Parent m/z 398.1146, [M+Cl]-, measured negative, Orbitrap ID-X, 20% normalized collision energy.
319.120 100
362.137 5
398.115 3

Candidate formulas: C13H28F2NO4PS (+2.0 ppm), C18H17N7O2 (+2.3 ppm), C20H23F2NOS (-4.5 ppm); 42 CHNOPSFCl formulas within 5 ppm
Empirical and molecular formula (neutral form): C18H17N7O2
Annotate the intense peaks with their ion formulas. 362.137 C18H16N7O2-
Canonical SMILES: NC(=O)C1Cc2ccccc2CN1C(=O)c1cccc(-n2nnnc2N)c1
